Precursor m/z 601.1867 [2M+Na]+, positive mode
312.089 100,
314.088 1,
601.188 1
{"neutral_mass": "289.0984", "formula": "C12H19NO5S", "instrument": "Bruker timsTOF Pro 2", "collision_energy": "20 eV", "ccs": "223.5"}
